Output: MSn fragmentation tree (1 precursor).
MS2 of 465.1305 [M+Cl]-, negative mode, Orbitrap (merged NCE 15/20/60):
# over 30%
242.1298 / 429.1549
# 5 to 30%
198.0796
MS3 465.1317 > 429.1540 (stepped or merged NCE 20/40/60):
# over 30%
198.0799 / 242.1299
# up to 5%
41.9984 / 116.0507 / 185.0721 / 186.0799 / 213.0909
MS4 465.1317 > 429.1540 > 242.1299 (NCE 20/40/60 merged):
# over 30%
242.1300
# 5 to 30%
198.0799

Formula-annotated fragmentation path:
C22H21ClF3N4O2- -(ClH)-> C22H20F3N4O2- -(C8H4F3NO)-> C14H16N3O-
1. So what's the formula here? C22H21F3N4O2
2. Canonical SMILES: Cc1cccc(C2=NC3(CCN(C(=O)Nc4ccccc4C(F)(F)F)CC3)NC2=O)c1
